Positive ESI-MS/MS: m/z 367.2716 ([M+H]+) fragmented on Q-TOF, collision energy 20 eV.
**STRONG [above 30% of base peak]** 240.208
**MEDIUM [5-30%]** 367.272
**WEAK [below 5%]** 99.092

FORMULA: C19H34N4O3
SMILES: CC1CC(C)CN(C(=O)CN2CCN(C(=O)NC3CCCOC3)CC2)C1
